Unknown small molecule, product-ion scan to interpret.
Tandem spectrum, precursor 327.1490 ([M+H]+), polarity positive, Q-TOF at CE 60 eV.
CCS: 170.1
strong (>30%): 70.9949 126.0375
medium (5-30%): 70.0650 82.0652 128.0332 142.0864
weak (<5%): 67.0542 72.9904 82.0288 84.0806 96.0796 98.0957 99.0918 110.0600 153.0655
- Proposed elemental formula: C14H22N4O3S
- In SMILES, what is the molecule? CCc1nc(CNC(=O)NC2CCCN(C(=O)OC)C2)cs1
